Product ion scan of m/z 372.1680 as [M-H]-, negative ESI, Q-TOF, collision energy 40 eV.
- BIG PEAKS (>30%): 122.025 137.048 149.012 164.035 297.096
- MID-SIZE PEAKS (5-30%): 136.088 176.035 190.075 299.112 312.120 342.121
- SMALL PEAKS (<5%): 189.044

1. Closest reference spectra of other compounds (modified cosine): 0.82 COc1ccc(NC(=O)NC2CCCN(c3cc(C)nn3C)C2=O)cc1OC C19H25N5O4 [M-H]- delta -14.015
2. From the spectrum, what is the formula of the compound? C18H23N5O4
3. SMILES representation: COc1ccc(NC(=O)NC2CCN(c3cc(C)nn3C)C2=O)cc1OC
